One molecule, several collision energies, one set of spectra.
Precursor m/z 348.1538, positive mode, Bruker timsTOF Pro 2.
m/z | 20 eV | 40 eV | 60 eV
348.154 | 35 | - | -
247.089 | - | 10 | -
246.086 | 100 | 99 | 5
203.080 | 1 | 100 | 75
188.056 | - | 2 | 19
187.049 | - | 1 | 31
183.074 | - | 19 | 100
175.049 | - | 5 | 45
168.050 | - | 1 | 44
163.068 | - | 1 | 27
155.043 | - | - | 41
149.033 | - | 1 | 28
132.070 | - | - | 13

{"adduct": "[M+H]+", "fragments": "246.086 C10H11F3N3O+; 203.080 C9H10F3N2+; 188.056 C8H7F3N2+; 187.049 C8H6F3N2+; 175.049 C7H6F3N2+; 149.033 C5H4F3N2+", "formula": "C15H20F3N3O3", "smiles": "[nH]1c(C(F)(F)F)cnc1C1CCN(C(=O)OCC2CCCO2)CC1"}
